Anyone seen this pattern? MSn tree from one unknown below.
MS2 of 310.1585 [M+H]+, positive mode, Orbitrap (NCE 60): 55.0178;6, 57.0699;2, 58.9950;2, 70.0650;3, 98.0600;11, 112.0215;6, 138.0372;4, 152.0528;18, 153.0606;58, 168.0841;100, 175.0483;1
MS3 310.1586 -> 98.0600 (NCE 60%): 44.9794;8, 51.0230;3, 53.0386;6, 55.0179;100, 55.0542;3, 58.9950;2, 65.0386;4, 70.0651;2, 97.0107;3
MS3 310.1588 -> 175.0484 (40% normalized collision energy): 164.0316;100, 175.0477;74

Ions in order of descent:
C15H24N3O2S+ -(C10H16N2OS)-> C5H8NO+
Q: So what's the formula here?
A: C15H23N3O2S
Q: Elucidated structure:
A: CC(NC(=O)C1CCCC(=O)N1)c1nc(C(C)(C)C)cs1
